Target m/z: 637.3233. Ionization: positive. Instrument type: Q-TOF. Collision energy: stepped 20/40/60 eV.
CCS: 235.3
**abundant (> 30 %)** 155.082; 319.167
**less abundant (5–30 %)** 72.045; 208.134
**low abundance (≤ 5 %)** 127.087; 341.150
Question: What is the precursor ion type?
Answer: [2M+H]+
Question: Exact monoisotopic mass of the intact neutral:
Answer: 318.1580
Question: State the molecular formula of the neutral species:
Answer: C17H22N2O4
Question: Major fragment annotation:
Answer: 319.167 C17H23N2O4+; 208.134 C12H18NO2+; 155.082 C7H11N2O2+; 72.045 C3H6NO+
Question: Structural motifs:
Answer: amide; lactam; benzene ring
Question: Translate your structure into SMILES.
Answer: O=C1CCC(C(=O)NCCOc2cccc3c2OC(C)(C)C3)N1
Question: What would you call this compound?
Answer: N-{2-[(2,2-dimethyl-2,3-dihydro-1-benzofuran-7-yl)oxy]ethyl}-5-oxopyrrolidine-2-carboxamide
